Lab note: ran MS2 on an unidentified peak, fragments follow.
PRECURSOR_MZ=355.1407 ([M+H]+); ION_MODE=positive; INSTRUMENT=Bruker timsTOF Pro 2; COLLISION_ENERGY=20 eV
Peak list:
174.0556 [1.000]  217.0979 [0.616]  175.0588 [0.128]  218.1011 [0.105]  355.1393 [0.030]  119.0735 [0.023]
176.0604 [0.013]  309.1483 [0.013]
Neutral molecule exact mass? 354.1328. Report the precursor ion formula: C18H19N4O4+. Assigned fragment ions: 217.0979 C12H13N2O2+, 174.0556 C10H8NO2+. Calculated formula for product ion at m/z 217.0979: C12H13N2O2+. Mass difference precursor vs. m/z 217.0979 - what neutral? C6H6N2O2. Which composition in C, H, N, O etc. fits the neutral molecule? C18H18N4O4. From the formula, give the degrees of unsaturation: 12. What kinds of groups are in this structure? amide, lactam, aniline nitrogen, nitro, benzene ring. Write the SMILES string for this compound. O=C1CCc2cc(C(=O)NCCNc3ccccc3[N+](=O)[O-])ccc2N1.
